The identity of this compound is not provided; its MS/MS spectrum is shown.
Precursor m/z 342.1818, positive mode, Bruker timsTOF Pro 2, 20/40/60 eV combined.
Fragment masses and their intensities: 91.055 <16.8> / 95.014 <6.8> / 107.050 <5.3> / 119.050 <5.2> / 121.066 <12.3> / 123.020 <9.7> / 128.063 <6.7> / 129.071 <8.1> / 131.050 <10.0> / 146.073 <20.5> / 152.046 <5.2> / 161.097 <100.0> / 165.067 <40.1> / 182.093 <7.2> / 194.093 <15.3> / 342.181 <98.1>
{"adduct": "[M+H]+", "precursor_ion": "C19H24N3O3+", "fragments": "194.093 C9H12N3O2+, 165.067 C8H9N2O2+, 161.097 C11H13O+, 146.073 C8H8N3+, 131.050 C9H7O+, 123.020 C5H3N2O2+, 121.066 C8H9O+, 91.055 C7H7+", "diagnostic_ions": "91.055 = benzyl/tropylium", "formula": "C19H23N3O3", "smiles": "CCCn1nc(C(=O)N2CCCC2c2cccc(OC)c2)ccc1=O"}
